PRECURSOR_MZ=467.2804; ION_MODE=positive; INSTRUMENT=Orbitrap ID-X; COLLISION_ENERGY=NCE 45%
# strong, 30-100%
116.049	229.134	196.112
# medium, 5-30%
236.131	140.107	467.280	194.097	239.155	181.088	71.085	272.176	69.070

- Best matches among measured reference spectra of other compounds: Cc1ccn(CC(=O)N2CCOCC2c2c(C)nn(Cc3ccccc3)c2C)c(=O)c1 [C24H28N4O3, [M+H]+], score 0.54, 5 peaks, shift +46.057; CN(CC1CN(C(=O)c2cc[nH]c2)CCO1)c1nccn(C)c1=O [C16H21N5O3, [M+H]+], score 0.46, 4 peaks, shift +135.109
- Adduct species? [M+H]+
- Formulas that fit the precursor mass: C30H34N4O (-0.3 ppm), C17H38F4N6O2S (+3.9 ppm), C18H38N6O8 (-4.3 ppm); 50 CHNOPSFCl formulas within 5 ppm
- State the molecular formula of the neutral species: C30H34N4O
- Name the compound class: Organoheterocyclic compounds > Diazinanes > Piperazines
- Annotated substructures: amide, tertiary amine, aniline nitrogen, nitrile, benzene ring, piperazine
- Annotation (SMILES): N#Cc1ccc(CNC(=O)CCCCCN2CCN(c3ccccc3-c3ccccc3)CC2)cc1
